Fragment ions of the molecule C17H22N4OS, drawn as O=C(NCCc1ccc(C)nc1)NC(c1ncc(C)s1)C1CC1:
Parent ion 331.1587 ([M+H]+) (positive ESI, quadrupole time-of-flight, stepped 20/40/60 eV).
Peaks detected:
above 30% of base peak | 152.0535 [C8H10NS+]
5-30% | 112.0220 [C5H6NS+],137.0301 [C7H7NS+],150.0380 [C8H8NS+],154.0504,163.0870 [C9H11N2O+]
below 5% | 119.0727 [C8H9N+],120.0807 [C8H10N+],137.1081 [C8H13N2+],169.0798 [C8H13N2S+],195.0589 [C9H11N2OS+],331.1595 [C17H23N4OS+]
